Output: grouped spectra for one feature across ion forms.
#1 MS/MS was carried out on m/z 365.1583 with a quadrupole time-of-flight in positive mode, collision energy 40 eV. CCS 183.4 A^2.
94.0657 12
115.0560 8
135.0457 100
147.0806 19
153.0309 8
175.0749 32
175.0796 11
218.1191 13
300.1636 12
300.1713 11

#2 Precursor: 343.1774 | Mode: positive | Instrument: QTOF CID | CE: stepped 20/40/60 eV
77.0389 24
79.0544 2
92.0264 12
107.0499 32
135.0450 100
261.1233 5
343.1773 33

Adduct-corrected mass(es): 342.1691 from 365.1583 as [M+Na]+; 342.1701 from 343.1774 as [M+H]+.
Formula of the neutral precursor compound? C18H22N4O3. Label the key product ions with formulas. from the [M+H]+ precursor, 135.0450 C8H7O2+, 107.0499 C7H7O+, 77.0389 C6H5+. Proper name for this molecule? 1-(3-cyclopropyl-1,2,4-oxadiazol-5-yl)-4-(3-methoxybenzoyl)-1,4-diazepane. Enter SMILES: COc1cccc(C(=O)N2CCCN(c3nc(C4CC4)no3)CC2)c1.
